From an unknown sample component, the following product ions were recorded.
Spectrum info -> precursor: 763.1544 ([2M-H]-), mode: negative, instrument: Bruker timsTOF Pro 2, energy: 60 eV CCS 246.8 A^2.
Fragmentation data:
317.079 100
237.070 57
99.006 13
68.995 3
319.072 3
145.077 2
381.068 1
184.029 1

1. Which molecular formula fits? C14H17F3N2O5S
2. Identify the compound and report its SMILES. NS(=O)(=O)c1ccc(N2CCCC(OCC(F)(F)F)C2)c(C(=O)O)c1
